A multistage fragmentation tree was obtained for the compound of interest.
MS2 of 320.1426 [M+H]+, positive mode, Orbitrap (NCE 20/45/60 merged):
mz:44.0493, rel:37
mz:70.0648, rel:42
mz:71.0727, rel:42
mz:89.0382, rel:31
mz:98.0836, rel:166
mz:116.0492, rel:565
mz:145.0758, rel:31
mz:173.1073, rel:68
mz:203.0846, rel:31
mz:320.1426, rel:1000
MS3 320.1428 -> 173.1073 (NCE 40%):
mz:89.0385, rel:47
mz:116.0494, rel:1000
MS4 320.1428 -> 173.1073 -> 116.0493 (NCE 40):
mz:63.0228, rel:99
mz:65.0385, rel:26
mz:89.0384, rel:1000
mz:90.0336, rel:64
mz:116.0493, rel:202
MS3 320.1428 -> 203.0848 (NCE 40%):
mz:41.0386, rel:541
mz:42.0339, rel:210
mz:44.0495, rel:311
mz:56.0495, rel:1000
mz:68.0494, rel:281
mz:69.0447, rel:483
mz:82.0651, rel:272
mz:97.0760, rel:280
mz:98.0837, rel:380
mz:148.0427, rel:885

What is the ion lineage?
C16H22N3O2S+ -(C5H9NO2S)-> C11H13N2+ -(C3H7N)-> C8H6N+
C16H22N3O2S+ -(C8H7N)-> C8H15N2O2S+
Q: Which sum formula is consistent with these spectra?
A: C16H21N3O2S
Q: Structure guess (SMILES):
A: N#Cc1cccc(CN2CCCN(S(=O)(=O)C3CC3)CC2)c1
